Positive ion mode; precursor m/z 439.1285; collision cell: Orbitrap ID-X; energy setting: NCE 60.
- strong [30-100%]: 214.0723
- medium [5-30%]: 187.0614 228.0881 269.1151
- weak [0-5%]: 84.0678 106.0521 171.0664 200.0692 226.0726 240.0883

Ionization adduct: [M+H]+
Which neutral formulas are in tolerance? C14H25Cl2N8O2P (-0.7 ppm), C22H22F3O4P (+1.0 ppm), C21H19ClN6O3 (+1.2 ppm), C19H29ClFO4PS (+3.5 ppm), C25H21F2O3P (+3.6 ppm); 140 CHNOPSFCl formulas within 5 ppm
Candidate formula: C21H19ClN6O3
Which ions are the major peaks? 269.1151 C13H13N6O+; 228.0881 C11H10N5O+; 226.0726 C11H8N5O+; 214.0723 C10H8N5O+; 187.0614 C9H7N4O+; 106.0521 C6H6N2+
Suggested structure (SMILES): O=C(COc1ccc(Cl)cc1)N1CCN(c2ccc3nnc(-c4ccco4)n3n2)CC1
